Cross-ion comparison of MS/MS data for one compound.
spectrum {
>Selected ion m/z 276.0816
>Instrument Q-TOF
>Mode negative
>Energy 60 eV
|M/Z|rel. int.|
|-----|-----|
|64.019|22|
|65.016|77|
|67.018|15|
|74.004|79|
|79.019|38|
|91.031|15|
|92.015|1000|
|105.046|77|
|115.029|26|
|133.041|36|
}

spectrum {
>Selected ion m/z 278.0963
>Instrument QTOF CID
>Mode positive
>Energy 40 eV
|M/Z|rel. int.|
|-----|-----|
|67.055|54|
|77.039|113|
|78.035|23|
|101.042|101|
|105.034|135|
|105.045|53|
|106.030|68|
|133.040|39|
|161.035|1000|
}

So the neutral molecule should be 277.0889 from 276.0816 as [M-H]-, 277.0890 from 278.0963 as [M+H]+.
Anyone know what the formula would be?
C13H15N3O2S
MS2 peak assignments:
from the [M-H]- precursor, 133.041 C7H5N2O-; 105.046 C6H5N2-; 79.019 C5H3O-; 65.016 C3HN2-
Give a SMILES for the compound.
O=C(NC1CCSCC1)c1cc(-c2ccco2)[nH]n1
